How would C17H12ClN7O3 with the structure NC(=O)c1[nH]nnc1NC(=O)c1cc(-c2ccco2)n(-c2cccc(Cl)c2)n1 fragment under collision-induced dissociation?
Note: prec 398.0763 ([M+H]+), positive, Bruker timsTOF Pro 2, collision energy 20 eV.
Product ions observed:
mz	norm. int.	Ion
270.043	4	C14H9ClN3O+
271.027	100	C14H8ClN2O2+
289.038	7
353.044	39
370.071	12
381.051	72	C17H10ClN6O3+
398.078	8	C17H13ClN7O3+
CCS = 196.8
